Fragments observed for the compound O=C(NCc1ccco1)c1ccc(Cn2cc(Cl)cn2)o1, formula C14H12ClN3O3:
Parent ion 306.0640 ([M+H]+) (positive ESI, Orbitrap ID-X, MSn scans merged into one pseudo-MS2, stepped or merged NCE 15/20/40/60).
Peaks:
Tall (> 30 %): m/z 81.0332 / 204.0655 / 53.0385
Medium (5–30 %): m/z 147.0438 / 122.0234 / 91.0540 / 201.0328 / 173.0015 / 228.0347 / 109.0395 / 95.0126 / 65.0384
